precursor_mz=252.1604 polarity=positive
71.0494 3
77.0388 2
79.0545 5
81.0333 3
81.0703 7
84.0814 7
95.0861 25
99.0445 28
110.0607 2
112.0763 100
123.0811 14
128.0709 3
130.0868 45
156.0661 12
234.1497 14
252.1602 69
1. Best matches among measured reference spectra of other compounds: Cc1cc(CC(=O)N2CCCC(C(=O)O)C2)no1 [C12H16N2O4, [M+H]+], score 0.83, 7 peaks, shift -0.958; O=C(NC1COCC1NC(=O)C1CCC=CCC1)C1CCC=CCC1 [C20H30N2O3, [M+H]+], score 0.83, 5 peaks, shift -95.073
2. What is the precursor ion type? [M+H]+
3. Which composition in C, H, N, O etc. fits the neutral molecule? C14H21NO3
4. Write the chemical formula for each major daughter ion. 234.1497 C14H20NO2+; 130.0868 C6H12NO2+; 112.0763 C6H10NO+; 99.0445 C5H7O2+; 95.0861 C7H11+
5. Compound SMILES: CN(C(=O)CC1=CCCCC1)C1CC(C(=O)O)C1
6. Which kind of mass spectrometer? Bruker timsTOF Pro 2
7. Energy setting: 20/40/60 eV combined
8. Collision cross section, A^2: 163.1
